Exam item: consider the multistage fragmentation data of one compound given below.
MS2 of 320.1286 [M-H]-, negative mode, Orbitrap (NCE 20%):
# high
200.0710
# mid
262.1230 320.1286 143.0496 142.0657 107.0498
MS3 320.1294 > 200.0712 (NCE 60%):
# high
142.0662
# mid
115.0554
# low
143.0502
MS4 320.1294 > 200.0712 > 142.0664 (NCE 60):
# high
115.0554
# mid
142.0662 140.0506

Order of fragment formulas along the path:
C20H18NO3- -(C8H8O)-> C12H10NO2- -(C2H2O2)-> C10H8N-
{"formula": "C20H19NO3", "smiles": "O=C(COc1ccc2ccccc2c1)NCCc1cccc(O)c1"}
